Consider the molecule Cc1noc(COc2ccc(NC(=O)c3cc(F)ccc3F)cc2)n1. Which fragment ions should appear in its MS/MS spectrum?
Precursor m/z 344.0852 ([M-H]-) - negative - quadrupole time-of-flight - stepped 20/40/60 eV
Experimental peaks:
78.036 (5), 93.015 (4), 106.030 (9), 113.021 (4), 134.025 (73), 247.045 (100)
